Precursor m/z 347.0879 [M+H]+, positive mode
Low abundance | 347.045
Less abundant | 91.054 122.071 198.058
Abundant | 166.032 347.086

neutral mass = 346.0810
formula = C17H18N2O2S2
diagnostic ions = 91.054 = benzyl/tropylium
smiles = COC(=O)c1c(NC(=S)NCc2ccccc2)sc2c1CCC2
instrument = Orbitrap ID-X
collision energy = NCE 20
